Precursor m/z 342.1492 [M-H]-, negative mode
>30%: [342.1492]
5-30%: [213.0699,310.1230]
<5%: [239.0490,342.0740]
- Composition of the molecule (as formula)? C15H25N3O4S
- Which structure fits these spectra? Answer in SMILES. COCCCN(C)C(=O)Nc1ccc(S(=O)(=O)N(C)C)c(C)c1
- Which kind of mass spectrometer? Orbitrap ID-X
- CE: NCE 20%
